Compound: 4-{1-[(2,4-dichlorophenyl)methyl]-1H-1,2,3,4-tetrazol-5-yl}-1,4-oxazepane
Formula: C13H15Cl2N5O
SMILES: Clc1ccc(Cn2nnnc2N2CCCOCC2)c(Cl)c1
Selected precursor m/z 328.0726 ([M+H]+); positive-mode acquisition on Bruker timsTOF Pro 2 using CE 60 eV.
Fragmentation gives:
89.039 / 80 "C7H5+"
99.000 / 32
123.000 / 246 "C7H4Cl+"
124.008 / 127 "C7H5Cl+"
132.961 / 36
158.977 / 999 "C7H5Cl2+"
